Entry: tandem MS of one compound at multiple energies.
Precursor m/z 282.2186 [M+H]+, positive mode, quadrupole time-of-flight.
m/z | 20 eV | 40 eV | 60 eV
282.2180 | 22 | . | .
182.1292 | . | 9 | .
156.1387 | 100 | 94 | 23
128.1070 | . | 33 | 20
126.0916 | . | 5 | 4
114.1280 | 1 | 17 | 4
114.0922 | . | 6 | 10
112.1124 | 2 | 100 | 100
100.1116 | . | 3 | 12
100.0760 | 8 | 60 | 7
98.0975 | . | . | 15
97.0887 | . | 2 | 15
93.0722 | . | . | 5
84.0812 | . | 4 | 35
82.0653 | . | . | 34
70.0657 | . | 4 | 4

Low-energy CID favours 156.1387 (C9H18NO+), whereas high-energy CID favours 112.1124 (C7H14N+).
{"fragments": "156.1387 C9H18NO+, 128.1070 C7H14NO+, 114.1280 C7H16N+, 112.1124 C7H14N+, 100.1116 C6H14N+, 100.0760 C5H10NO+, 98.0975 C6H12N+, 97.0887 C6H11N+", "formula": "C15H27N3O2", "smiles": "CC(C)C1CN(Cc2noc(C(C)(C)C)n2)CCCO1"}
